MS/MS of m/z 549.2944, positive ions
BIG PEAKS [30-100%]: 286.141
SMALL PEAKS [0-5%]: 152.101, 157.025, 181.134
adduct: [2M+Na]+
formula: C15H21NO3
precursor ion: C30H42N2NaO6+
fragments: 286.141 C15H21NNaO3+
rdbe: 6
groups: amide; phenol; alcohol; benzene ring
smiles: O=C(Cc1ccccc1O)NCC1CCCCC1O
instrument: Bruker timsTOF Pro 2
collision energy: 60 eV
ccs: 229.7
